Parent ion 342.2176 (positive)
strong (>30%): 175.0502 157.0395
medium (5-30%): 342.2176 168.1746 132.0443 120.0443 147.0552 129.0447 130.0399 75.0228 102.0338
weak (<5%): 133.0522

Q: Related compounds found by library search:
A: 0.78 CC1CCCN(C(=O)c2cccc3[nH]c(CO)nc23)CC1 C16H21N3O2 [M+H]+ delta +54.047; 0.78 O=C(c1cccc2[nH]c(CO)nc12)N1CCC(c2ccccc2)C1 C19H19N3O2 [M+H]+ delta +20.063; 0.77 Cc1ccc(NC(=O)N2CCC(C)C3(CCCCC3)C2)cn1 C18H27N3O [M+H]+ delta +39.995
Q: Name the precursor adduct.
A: [M+H]+
Q: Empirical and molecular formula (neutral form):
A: C20H27N3O2
Q: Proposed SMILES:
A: O=C1NCc2c(NC(=O)N3CCCC4(CCCCC4)CC3)cccc21
Q: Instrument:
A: Orbitrap ID-X, MSn scans merged into one pseudo-MS2
Q: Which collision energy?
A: merged NCE 20/40/45/60
